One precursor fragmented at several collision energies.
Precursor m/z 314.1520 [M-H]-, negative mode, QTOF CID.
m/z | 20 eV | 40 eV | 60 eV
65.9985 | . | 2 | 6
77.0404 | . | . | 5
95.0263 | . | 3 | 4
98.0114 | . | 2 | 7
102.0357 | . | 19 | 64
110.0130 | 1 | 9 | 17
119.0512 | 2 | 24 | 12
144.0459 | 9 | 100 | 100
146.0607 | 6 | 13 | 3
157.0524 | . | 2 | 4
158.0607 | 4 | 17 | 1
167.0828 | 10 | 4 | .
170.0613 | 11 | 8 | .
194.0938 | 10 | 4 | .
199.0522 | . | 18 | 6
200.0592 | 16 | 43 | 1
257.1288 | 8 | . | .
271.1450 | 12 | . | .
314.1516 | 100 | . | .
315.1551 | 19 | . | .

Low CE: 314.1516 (C17H20N3O3-) most intense. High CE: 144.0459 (C9H6NO-) most intense.
FRAGMENTS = 271.1450 C16H19N2O2-, 200.0592 C11H8N2O2-, 199.0522 C11H7N2O2-, 170.0613 C11H8NO-, 158.0607 C10H8NO-, 146.0607 C9H8NO-, 144.0459 C9H6NO-, 102.0357 C7H4N-
FORMULA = C17H21N3O3
SMILES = C(N)(=O)C(NC(=O)Cc1cc(-c2ccccc2)on1)C(C)CC
